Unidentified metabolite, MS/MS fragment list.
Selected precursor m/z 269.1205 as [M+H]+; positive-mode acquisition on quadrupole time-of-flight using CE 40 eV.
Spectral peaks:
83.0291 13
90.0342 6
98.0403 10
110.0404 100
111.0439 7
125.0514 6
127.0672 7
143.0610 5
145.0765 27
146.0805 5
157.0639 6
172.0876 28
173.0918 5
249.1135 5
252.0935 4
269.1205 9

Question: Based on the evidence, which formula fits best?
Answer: C15H13FN4
Question: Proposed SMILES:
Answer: Cc1ccc2ncnc(NCc3ncccc3F)c2c1
